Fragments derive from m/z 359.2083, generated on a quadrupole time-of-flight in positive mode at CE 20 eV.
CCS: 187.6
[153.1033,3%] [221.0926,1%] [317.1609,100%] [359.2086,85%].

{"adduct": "[M+H]+", "neutral_mass": "358.2005", "formula": "C19H26N4O3", "neutral_losses": "C3H6 (propene) to 317.1609", "groups": "amide; pyridine; morpholine; pyrazole", "smiles": "Cc1cc(C)n(CC2CN(C(=O)c3cccc(OC(C)C)n3)CCO2)n1"}
